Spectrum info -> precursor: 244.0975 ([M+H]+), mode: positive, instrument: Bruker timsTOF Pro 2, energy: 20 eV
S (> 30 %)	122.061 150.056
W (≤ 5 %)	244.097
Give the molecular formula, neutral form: C14H13NO3
State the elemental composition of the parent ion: C14H14NO3+
Does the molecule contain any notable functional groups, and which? phenol, carbamate, benzene ring
Structure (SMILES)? CN(C(=O)Oc1ccccc1)c1ccc(O)cc1
